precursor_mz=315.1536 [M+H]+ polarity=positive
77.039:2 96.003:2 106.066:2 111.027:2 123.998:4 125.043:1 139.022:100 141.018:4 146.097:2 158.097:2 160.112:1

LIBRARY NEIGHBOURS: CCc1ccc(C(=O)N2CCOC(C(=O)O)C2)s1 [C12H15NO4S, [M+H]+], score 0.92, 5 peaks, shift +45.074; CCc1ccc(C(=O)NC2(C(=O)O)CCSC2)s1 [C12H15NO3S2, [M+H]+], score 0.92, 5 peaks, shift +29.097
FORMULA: C18H22N2OS
FRAGMENTS: 139.022 C7H7OS+; 123.998 C6H4OS+
GROUPS: amide, aniline nitrogen, benzene ring, pyrrolidine, thiophene
NAME: 5-ethyl-N-[(1-phenylpyrrolidin-3-yl)methyl]thiophene-2-carboxamide
SMILES: CCc1ccc(C(=O)NCC2CCN(c3ccccc3)C2)s1
INSTRUMENT: Bruker timsTOF Pro 2
COLLISION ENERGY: 40 eV
CCS: 175.9
